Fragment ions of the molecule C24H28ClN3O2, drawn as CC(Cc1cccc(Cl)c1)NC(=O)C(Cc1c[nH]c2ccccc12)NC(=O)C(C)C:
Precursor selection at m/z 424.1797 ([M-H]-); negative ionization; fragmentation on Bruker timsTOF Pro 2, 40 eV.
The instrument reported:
73.041 4
99.056 6
125.016 20 C7H6Cl-
125.072 12 C6H9N2O-
126.056 6 C6H8NO2-
143.083 100 C6H11N2O2-
169.098 10 C8H13N2O2-
185.073 3 C11H9N2O-
